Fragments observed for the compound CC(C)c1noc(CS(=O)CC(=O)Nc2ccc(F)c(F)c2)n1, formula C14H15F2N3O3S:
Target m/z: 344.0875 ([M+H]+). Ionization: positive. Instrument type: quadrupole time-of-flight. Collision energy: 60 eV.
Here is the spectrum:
M/Z & Abundance & ion \\
69.0462 & 3 & C3H5N2+ \\
69.9941 & 3 &  \\
87.0202 & 7 &  \\
88.9703 & 100 & C2HO2S+ \\
101.0213 & 3 &  \\
110.0402 & 5 & C6H5FN+ \\
113.0215 & 14 &  \\
116.0324 & 5 &  \\
126.0801 & 4 & C6H10N2O+ \\
127.0365 & 12 &  \\
128.0323 & 5 & C6H4F2N+ \\
128.0441 & 2 &  \\
129.0395 & 23 &  \\
130.0468 & 23 & C6H6F2N+ \\
132.9917 & 3 &  \\
140.0318 & 26 & C7H4F2N+ \\
142.0464 & 5 & C7H6F2N+ \\
168.0268 & 26 & C8H7FNS+ \\
170.0418 & 3 & C8H6F2NO+ \\
172.0030 & 15 &  \\
CCS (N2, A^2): 171.3
